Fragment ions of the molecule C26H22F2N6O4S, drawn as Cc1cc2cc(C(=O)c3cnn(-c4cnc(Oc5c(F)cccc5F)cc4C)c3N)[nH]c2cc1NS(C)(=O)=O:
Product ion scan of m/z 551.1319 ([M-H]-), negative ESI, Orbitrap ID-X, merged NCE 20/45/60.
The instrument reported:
63.9619:38[O2S-] 78.9854:50[CH3O2S-] 145.0766:11[C9H9N2-] 210.0668:15 211.0747:18 223.0541:95 290.0589:35 551.1299:100[C26H21F2N6O4S-]
